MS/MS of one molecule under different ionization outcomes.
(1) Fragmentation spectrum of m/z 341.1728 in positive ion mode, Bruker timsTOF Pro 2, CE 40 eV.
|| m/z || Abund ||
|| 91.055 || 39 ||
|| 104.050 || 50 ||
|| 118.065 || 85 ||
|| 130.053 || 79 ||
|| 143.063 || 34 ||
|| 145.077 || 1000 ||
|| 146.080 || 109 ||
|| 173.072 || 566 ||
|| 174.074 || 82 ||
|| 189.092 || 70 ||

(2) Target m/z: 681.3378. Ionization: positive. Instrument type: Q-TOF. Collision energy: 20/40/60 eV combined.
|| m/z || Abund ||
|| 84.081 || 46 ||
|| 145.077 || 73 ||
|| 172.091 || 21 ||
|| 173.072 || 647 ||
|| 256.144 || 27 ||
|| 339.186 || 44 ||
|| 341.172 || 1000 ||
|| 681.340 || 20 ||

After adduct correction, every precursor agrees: 340.1655 from 341.1728 as [M+H]+; 340.1653 from 681.3378 as [2M+H]+.
FORMULA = C17H20N6O2
FRAGMENTS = from the [2M+H]+ precursor, 341.172 C17H21N6O2+; 173.072 C10H9N2O+; 145.077 C9H9N2+; 84.081 C5H10N+
SMILES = CN(C)c1cc(C#N)cc(C(=O)N2CCCCC2c2nc(=O)[nH][nH]2)c1
